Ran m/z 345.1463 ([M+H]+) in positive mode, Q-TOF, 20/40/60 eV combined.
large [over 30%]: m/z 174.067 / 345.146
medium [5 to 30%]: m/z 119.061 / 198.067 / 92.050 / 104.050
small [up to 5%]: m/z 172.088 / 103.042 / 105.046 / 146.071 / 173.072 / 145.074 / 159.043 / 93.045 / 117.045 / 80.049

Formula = C19H16N6O
Smiles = c1ccccc1-c1ncc(NC(=O)c2cnn(C)c2-n2cccc2)cn1
